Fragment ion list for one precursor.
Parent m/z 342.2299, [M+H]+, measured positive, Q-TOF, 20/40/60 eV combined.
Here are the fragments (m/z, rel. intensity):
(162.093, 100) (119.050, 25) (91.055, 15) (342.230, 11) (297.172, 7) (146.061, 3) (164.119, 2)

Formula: C19H27N5O
Smiles: CCc1nc(C2CCN(C(=O)c3ccccc3CN(C)C)CC2)n[nH]1
Name: ({2-[4-(5-ethyl-1H-1,2,4-triazol-3-yl)piperidine-1-carbonyl]phenyl}methyl)dimethylamine
